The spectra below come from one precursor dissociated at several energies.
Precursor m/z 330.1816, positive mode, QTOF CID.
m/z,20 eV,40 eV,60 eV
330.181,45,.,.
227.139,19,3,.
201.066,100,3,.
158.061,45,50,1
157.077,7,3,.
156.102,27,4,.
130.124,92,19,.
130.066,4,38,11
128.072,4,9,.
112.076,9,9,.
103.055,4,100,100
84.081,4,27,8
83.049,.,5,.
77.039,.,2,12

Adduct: [M+H-H2O]+
Fragments: 227.139 C11H19N2O3+, 158.061 C10H8NO+, 156.102 C8H14NO2+, 130.066 C9H8N+, 103.055 C8H7+, 84.081 C5H10N+, 77.039 C6H5+
Formula: C18H25N3O4
Smiles: COc1ccccc1N1CCC(NC(=O)CN2CCOCC2=O)CC1
